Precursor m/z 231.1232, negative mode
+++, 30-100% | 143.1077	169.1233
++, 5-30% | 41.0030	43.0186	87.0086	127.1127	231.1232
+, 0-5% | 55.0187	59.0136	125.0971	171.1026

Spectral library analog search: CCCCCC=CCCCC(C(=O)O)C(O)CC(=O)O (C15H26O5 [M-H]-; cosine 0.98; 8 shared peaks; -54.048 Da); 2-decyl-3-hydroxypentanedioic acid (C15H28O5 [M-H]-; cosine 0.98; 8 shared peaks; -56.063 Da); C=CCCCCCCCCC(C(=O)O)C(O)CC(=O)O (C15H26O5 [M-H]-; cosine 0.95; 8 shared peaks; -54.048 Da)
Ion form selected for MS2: [M-H]-
Proposed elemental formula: C11H20O5
Any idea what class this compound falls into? Organic acids and derivatives > Hydroxy acids and derivatives > Medium-chain hydroxy acids and derivatives
Tentative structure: CCCCCCC(C(=O)O)C(O)CC(=O)O
Compound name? 2-hexyl-3-hydroxypentanedioic acid
Instrument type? Orbitrap ID-X, MSn scans merged into one pseudo-MS2
Energy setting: stepped or merged NCE 20/30/40/60
